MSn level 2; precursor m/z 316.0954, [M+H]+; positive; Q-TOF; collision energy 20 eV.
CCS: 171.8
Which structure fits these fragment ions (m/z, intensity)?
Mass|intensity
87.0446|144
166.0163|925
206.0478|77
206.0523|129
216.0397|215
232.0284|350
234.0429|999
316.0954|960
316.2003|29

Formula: C15H14ClN5O
Smiles: c1(N2CCC(c3nc(C4CC4)no3)C2)ncc(C#N)cc1Cl
Name: 5-chloro-6-[3-(3-cyclopropyl-1,2,4-oxadiazol-5-yl)pyrrolidin-1-yl]pyridine-3-carbonitrile
